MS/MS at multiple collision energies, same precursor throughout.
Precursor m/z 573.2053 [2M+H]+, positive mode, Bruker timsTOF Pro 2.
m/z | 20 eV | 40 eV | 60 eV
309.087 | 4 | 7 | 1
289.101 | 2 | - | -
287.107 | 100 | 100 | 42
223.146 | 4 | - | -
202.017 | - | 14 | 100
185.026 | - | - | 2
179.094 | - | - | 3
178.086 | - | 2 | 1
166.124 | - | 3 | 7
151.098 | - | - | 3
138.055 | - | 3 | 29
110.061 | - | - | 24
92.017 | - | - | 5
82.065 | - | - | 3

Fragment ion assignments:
202.017 C7H8NO4S+, 138.055 C7H8NO2+, 110.061 C6H8NO+
Anyone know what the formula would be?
C12H18N2O4S
Write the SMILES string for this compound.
C=C(C)CN(C)C(=O)c1ccc(S(=O)(=O)N(C)C)o1
